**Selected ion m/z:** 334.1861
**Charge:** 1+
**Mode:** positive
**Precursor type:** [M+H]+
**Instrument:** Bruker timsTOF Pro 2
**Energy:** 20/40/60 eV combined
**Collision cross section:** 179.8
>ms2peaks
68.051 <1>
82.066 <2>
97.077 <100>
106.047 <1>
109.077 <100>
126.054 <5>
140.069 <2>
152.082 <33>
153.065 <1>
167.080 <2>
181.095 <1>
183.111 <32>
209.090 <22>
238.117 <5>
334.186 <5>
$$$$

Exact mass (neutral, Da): 333.1776
Best-matching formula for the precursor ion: C14H23F3N5O+
Annotated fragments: 238.117 C9H15F3N3O+; 209.090 C8H12F3N2O+; 183.111 C7H14F3N2+; 152.082 C7H10N3O+; 126.054 C4H7F3N+; 97.077 C5H9N2+
What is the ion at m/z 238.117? C9H15F3N3O+
m/z 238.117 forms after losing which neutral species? C5H8N2
MolecularFormula: C14H22F3N5O
RDBE: 5
Groups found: tertiary amine; urea; piperazine; pyrazole; trifluoromethyl
Write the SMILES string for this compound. Cc1n[nH]c(C)c1CNC(=O)N1CCN(CC(F)(F)F)C(C)C1
